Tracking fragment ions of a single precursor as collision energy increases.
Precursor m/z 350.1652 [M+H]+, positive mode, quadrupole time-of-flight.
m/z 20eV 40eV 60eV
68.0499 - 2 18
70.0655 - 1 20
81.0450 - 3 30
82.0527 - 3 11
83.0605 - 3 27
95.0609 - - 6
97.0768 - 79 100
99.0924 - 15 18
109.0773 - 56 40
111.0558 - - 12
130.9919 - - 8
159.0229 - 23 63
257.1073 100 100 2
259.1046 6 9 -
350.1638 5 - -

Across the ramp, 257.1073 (C10H17N4O2S+) is the base peak at the low end and 97.0768 (C5H9N2+) at the high end.
Annotated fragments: 257.1073 C10H17N4O2S+; 109.0773 C6H9N2+; 99.0924 C5H11N2+; 97.0768 C5H9N2+; 83.0605 C4H7N2+; 82.0527 C4H6N2+; 81.0450 C4H5N2+; 70.0655 C4H8N+
Formula: C16H23N5O2S
Candidate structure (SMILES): CCn1cc(S(=O)(=O)N2CCN(CCc3ccncc3)CC2)cn1
